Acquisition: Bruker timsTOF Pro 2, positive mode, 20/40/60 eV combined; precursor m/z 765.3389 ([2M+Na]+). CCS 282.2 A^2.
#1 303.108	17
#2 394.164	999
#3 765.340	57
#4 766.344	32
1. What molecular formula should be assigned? C22H21N5O
